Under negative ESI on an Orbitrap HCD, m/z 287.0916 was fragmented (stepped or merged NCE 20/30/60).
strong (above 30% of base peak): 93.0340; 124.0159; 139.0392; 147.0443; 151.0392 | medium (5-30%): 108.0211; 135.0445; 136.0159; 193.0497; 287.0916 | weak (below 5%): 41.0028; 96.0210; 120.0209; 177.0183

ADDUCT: [M-H]-
FORMULA: C16H16O5
SMILES: c1cc(C(=O)CCc2c(O)cc(O)cc2OC)ccc1O
NAME: Loureirin D
REPORTED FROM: Dracaena cochinchinensis
